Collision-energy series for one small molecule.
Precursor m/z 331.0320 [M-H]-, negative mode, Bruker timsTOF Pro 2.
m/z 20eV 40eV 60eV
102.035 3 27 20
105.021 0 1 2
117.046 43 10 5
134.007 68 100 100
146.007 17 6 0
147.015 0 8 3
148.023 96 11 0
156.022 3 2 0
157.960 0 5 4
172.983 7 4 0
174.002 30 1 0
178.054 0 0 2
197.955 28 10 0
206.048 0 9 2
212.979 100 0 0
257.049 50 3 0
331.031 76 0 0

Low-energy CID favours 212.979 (C9H6ClO2S-), whereas high-energy CID favours 134.007 (C7H4NS-).
FRAGMENTS: 212.979 C9H6ClO2S-, 197.955 C8H3ClO2S-, 174.002 C9H4NOS-, 148.023 C8H6NS-, 146.007 C8H4NS-, 134.007 C7H4NS-, 102.035 C7H4N-
FORMULA: C16H13ClN2O2S
SMILES: COc1ccc(Cl)c(NC(=O)CSc2ccc(C#N)cc2)c1
